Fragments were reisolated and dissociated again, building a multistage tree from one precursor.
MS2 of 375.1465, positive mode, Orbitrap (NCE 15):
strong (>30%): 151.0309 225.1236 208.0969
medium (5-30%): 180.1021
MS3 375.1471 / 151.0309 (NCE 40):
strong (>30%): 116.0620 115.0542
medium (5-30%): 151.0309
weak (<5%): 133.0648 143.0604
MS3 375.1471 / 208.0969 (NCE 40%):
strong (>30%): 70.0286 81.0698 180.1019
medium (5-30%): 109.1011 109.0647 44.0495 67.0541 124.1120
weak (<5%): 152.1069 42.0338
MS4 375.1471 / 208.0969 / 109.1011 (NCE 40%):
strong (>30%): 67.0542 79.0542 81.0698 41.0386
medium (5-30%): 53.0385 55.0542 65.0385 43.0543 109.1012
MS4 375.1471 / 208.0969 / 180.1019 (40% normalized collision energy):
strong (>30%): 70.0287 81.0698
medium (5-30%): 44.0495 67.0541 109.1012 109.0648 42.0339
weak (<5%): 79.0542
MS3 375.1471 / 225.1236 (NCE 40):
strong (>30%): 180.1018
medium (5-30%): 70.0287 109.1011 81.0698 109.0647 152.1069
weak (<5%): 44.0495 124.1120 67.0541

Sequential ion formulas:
C20H24ClN2O3+, minus C11H16N2O3 gives C9H8Cl+
C20H24ClN2O3+, minus C9H10ClN gives C11H14NO3+, minus CO gives C10H14NO2+
C20H24ClN2O3+, minus C9H7Cl gives C11H17N2O3+
Adduct: [M+H]+
Formula: C20H23ClN2O3
Smiles: c1cc(Cl)cc2c1C(NC(=O)C(C)N1C(=O)C3CCCCC3C1=O)CC2
